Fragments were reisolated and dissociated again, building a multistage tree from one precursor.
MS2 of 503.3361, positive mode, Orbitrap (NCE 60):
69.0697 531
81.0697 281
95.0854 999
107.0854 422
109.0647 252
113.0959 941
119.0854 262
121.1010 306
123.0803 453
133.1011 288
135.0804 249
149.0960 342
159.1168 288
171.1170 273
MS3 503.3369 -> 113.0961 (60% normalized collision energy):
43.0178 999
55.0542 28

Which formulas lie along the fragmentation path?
C30H47O6+ -(C23H34O5)-> C7H13O+
adduct	[M+H-H2O]+
formula	C30H48O7
class	Lipids and lipid-like molecules > Steroids and steroid derivatives
np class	Terpenoids / Triterpenoids / Cucurbitane triterpenoids
smiles	CC(C)(O)CCC(=O)C(C)(O)C1C(O)CC2(C)C3CC=C4C(CC(O)C(O)C4(C)C)C3(C)C(=O)CC12C
name	Cucurbitacin IIb
main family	Cucurbitaceae
